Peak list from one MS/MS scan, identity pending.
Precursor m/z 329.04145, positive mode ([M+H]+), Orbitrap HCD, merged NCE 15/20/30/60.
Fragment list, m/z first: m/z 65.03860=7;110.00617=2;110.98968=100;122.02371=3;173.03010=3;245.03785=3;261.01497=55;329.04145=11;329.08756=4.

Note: [M+H]+ assumed; M = 329.04145 - 1.0073 = 328.0342 Da.
Against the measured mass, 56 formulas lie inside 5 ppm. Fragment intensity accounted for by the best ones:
C10H11F3N2O5S +0.3 ppm, 100%
C8H14ClFN6OS2 -0.4 ppm, 98%
C16H12N2O2S2 +0.5 ppm, 98%
C11H15F2O5PS -1.3 ppm, 95%
C13H13FN2O3S2 -3.0 ppm, 100%
Tie-break: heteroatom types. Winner C16H12N2O2S2 (+0.5 ppm, RDBE 12); runner-up C10H11F3N2O5S needs more element kinds.
Taking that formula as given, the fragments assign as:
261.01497 C12H9N2OS2+, loss of C4H4O
173.03010 C10H7NS+, loss of C6H6NO2S
122.02371 C6H4NO2+, loss of C10H9NS2
110.98968 C5H3OS+, loss of C11H10N2OS
65.03860 C5H5+, loss of C11H8N2O2S2
The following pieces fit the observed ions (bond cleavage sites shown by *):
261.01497 *C1CC(c2cccs2)=NN1C(=O)c1cccs1
110.98968 *C(=O)c1cccs1
The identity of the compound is O=C(c1cccs1)N1N=C(c2cccs2)CC1c1ccco1, formula C16H12N2O2S2.
